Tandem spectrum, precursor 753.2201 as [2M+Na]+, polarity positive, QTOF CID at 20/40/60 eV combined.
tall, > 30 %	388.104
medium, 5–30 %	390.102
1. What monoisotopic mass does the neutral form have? 365.1142
2. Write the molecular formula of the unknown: C17H20ClN3O4
